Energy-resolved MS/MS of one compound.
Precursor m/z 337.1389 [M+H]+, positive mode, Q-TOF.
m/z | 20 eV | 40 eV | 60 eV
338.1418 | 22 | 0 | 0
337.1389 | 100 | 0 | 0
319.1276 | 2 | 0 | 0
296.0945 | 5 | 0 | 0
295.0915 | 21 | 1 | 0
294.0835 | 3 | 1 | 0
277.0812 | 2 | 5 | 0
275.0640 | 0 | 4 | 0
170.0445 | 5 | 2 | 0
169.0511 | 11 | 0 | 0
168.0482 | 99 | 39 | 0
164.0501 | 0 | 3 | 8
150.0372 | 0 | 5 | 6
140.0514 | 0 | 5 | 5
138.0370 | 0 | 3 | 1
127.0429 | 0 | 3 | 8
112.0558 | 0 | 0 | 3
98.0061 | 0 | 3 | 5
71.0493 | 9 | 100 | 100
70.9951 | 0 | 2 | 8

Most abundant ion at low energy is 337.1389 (C17H22FN2O2S+); at high energy it is 71.0493 (C4H7O+).
State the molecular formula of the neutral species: C17H21FN2O2S
Any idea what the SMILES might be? CC(C)Oc1ccc(F)cc1NCc1csc(C2CCCO2)n1
